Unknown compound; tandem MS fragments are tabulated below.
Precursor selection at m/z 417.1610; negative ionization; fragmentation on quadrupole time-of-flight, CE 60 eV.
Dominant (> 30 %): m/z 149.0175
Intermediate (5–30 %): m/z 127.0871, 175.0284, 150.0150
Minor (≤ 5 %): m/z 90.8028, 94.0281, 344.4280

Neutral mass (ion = [M+HCOO]-): 417.1610 - 44.9982 = 372.1628 Da.
Of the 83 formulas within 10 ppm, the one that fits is C19H24N4O2S (+2.1 ppm, RDBE 10).
Working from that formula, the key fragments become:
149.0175 C7H5N2S-, loss of C13H20N2O4
127.0871 C6H11N2O-, loss of C14H14N2O3S
Substructure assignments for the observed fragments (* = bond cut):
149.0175 *N(*)c1nc2ccccc2s1
127.0871 *N1CCCC(C(N)=O)C1
This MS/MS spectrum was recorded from NC(=O)C1CCCN(C(=O)C2CCN(c3nc4ccccc4s3)CC2)C1, which has the formula C19H24N4O2S.
